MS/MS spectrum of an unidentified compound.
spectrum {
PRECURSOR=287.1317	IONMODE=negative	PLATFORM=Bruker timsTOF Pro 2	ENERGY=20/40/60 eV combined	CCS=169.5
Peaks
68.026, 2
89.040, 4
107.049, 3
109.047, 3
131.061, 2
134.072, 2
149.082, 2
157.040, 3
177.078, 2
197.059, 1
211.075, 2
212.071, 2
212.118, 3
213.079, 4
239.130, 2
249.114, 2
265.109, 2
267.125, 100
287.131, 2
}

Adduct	[M-H]-
Neutral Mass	288.1386
Formula	C15H17FN4O
Groups	amide; benzene ring; piperidine; aryl fluoride
Smiles	Cc1ccc(C(=O)N2CCCCC2c2nnc[nH]2)c(F)c1
Name	1-(2-fluoro-4-methylbenzoyl)-2-(4H-1,2,4-triazol-3-yl)piperidine
